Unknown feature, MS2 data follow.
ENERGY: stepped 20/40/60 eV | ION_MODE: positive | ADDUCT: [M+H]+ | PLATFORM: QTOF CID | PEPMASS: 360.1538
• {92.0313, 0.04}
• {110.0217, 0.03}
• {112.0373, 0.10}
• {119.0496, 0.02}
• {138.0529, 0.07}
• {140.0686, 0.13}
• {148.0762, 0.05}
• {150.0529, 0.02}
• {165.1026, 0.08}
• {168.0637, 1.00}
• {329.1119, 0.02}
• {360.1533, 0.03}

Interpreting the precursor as [M+H]+ gives M = 360.1538 - 1.0073, i.e. 359.1465 Da.
Accurate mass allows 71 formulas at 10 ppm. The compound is C16H20F3N3O3 (+2.4 ppm, 7 rings plus double bonds).
Identify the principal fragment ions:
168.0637 C6H9F3NO+, loss of C10H12N2O2
165.1026 C9H13N2O+, loss of C7H8F3NO2
148.0762 C9H10NO+, loss of C7H11F3N2O2
140.0686 C5H9F3N+, loss of C11H12N2O3
138.0529 C5H7F3N+, loss of C11H14N2O3
112.0373 C3H5F3N+, loss of C13H16N2O3
110.0217 C3H3F3N+, loss of C13H18N2O3
92.0313 C3H4F2N+, loss of C13H17FN2O3
Cleavage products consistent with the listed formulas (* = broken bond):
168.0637 *C1COCCN1CC(F)(F)F
165.1026 *NCc1cccc(C(=O)NC)c1
148.0762 *Cc1cccc(C(=O)NC)c1
112.0373 *CN(*)CC(F)(F)F
These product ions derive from c1cc(CNC(=O)C2COCCN2CC(F)(F)F)cc(C(=O)NC)c1, molecular formula C16H20F3N3O3.
